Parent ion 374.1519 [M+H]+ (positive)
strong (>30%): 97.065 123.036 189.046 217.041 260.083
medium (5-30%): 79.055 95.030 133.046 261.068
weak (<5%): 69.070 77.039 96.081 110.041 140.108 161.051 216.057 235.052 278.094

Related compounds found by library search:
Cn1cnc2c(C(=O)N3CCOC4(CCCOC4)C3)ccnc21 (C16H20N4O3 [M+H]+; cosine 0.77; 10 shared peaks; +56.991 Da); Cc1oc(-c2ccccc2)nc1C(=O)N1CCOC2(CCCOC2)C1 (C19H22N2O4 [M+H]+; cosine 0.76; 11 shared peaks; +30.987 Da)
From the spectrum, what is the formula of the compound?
C19H20FN3O4
Fragment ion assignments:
261.068 C13H10FN2O3+, 260.083 C13H11FN3O2+, 217.041 C11H6FN2O2+, 189.046 C10H6FN2O+, 97.065 C6H9O+
Telltale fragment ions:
77.039 = phenyl
Q: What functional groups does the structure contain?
amide, benzene ring, morpholine, aryl fluoride
Canonical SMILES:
O=C(c1ccc(=O)n(-c2ccccc2F)n1)N1CCOC2(CCCOC2)C1
Which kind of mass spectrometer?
Bruker timsTOF Pro 2
Energy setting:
40 eV
Collision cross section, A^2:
184.4
